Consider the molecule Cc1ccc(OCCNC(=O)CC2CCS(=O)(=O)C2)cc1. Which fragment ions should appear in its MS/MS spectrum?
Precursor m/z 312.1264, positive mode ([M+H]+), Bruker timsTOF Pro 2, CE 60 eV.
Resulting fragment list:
strong (>30%): 97.011 [C5H5S+] 98.060 [C5H8NO+] 110.061 [C6H8NO+] 124.076 [C7H10NO+] 133.032 [C5H9O2S+] 160.043 [C6H10NO2S+]
medium (5-30%): 65.039 [C5H5+] 67.056 [C5H7+] 69.071 [C5H9+] 80.050 [C5H6N+] 81.035 [C5H5O+] 82.066 [C5H8N+] 85.011 [C4H5S+] 85.053 [C4H7NO+] 91.055 [C7H7+] 94.065 [C6H8N+] 107.085 [C8H11+] 112.076 [C6H10NO+] 115.021 [C5H7OS+] 138.092 [C8H12NO+]
CCS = 176.2
